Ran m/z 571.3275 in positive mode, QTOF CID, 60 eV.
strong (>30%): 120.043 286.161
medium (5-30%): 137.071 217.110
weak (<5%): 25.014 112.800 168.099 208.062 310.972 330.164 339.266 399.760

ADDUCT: [2M+H]+
FORMULA: C15H19N5O
SMILES: Cc1ccc(C(=O)N2CCCCC2c2n[nH]c(C)n2)cn1
